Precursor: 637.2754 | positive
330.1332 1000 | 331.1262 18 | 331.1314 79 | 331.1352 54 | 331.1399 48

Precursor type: [2M+Na]+. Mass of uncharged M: 307.1433. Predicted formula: C17H17N5O. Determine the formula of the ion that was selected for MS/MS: C34H34N10NaO2+. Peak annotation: 330.1332 C17H17N5NaO+. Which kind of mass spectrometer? Bruker timsTOF Pro 2. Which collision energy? 20 eV. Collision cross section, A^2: 233.7.
